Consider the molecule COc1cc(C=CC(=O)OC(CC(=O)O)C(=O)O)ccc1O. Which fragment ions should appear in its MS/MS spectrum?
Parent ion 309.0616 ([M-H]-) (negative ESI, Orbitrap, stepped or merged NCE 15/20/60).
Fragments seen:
71.0135|13 / 89.0394|4 / 115.0035|7 / 117.0344|5 / 133.0141|21 / 134.0371|49 / 149.0606|2 / 193.0502|100
